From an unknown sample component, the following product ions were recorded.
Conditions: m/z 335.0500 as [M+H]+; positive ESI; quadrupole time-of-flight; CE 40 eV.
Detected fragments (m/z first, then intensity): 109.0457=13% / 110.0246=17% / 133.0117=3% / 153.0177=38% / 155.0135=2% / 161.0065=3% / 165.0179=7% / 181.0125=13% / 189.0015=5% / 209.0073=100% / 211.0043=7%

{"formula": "C15H11FN2O4S", "smiles": "Cc1ocnc1C(=O)NCc1c(C(=O)O)sc2cccc(F)c12"}
